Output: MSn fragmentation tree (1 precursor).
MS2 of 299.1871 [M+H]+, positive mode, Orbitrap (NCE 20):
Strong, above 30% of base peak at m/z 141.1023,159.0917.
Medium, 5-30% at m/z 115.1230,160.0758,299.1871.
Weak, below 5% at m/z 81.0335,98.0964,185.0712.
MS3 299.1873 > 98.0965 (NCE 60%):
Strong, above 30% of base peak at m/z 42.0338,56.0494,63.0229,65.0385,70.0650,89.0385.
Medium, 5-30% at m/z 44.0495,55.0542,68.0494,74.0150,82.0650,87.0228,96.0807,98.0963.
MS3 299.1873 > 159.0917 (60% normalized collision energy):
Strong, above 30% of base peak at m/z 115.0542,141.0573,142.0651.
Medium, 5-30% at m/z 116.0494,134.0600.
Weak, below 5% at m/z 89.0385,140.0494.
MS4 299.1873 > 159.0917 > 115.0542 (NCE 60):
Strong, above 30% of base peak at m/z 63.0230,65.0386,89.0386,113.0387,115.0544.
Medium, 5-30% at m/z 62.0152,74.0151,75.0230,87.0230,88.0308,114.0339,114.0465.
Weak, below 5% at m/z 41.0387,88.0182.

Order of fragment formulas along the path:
C17H23N4O+ -(C11H11N3O)-> C6H12N+
C17H23N4O+ -(C7H12N2O)-> C10H11N2+ -(CH4N2)-> C9H7+
1. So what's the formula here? C17H22N4O
2. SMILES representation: c1ccc2cccc(CNC(=O)NCC3CCCN3C)c2n1
